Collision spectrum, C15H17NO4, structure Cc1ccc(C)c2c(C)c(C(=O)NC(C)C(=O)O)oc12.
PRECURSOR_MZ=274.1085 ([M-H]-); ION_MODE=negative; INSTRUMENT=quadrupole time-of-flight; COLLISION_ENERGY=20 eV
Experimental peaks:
159.0817 100 C11H11O- / 274.1085 48 C15H16NO4- / 230.1185 17 C14H16NO2- / 161.0966 5 C11H13O- / 215.0945 2 C13H13NO2-
CCS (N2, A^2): 173.1
